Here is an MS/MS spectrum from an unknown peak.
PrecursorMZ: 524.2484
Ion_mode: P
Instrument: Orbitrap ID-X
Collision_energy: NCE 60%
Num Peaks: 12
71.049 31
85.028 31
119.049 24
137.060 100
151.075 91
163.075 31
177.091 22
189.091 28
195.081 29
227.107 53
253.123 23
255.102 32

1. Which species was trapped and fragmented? [M+NH4]+
2. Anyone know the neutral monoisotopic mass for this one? 506.2152
3. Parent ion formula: C26H38NO10+
4. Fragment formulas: 255.102 C16H15O3+, 189.091 C12H13O2+, 163.075 C10H11O2+, 151.075 C9H11O2+, 137.060 C8H9O2+, 119.049 C8H7O+, 85.028 C4H5O2+, 71.049 C4H7O+
5. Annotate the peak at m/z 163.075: C10H11O2+
6. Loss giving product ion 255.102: C10H23NO7
7. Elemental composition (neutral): C26H34O10
8. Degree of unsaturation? 10
9. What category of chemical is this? Phenylpropanoids and polyketides > 2-arylbenzofuran flavonoids
10. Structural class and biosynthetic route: Shikimates and Phenylpropanoids / Lignans / Neolignans
11. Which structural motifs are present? alcohol; methoxy; glycoside; benzene ring
12. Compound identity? Icariside E4
13. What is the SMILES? COc1cc(C2Oc3c(OC)cc(CCCO)cc3C2CO)ccc1OC1OC(C)C(O)C(O)C1O
